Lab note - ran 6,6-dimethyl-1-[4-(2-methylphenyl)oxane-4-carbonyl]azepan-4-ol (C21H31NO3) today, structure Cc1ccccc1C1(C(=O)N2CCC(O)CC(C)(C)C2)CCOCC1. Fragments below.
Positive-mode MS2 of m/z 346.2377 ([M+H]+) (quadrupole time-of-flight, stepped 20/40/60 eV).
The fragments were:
strong (>30%): 346.2383 [C21H32NO3+] 175.1126 [C12H15O+] 131.0863 [C10H11+] 119.0862 [C9H11+] 105.0704 [C8H9+]
medium (5-30%): 157.1018 [C12H13+] 117.0705 [C9H9+]
CCS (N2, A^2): 177.1
